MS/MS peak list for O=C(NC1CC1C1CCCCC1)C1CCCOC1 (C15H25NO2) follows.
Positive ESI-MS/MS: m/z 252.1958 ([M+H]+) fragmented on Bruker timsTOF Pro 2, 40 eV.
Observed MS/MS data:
67.055 7
77.039 3
79.055 15
81.070 100
83.086 7
85.066 49
95.050 2
95.086 5
113.060 26
123.117 30
140.144 23
CCS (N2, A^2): 163.5
